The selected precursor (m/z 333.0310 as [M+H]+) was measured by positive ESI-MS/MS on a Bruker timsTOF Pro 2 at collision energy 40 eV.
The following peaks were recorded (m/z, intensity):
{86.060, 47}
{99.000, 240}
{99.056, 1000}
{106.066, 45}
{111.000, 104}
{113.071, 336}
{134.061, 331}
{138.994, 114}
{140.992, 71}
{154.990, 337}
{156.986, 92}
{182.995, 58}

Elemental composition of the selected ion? C12H14ClN2O5S+
The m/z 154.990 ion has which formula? C7H4ClO2+
Neutral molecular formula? C12H13ClN2O5S
Anyone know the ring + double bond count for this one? 7
Predicted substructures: carboxylic acid, lactam, sulfonamide, benzene ring, aryl chloride
Resolved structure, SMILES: CC1C(=O)N(C)CN1S(=O)(=O)c1ccc(C(=O)O)cc1Cl
